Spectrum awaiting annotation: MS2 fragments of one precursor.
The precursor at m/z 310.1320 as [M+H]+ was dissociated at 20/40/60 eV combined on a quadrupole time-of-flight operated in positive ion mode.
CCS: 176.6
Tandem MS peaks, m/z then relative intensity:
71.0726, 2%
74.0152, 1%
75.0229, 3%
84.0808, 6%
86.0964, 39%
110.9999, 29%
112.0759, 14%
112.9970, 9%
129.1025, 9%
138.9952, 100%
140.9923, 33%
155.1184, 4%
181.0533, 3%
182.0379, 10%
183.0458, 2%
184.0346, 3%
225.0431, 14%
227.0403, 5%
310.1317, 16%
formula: C15H20ClN3O2
smiles: N(CCNC(=O)c1ccc(Cl)cc1)C(=O)N(C)CC(=C)C
